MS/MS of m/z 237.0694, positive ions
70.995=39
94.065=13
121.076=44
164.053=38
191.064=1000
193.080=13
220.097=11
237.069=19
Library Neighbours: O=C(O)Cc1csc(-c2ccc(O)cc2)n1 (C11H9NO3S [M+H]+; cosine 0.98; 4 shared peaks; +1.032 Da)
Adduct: [M+H]+
Neutral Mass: 236.0619
Formula: C11H12N2O2S
Smiles: s1cc(CC(=O)O)nc1-n1c(C)ccc1C
Instrument: Orbitrap ID-X
Collision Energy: NCE 30%
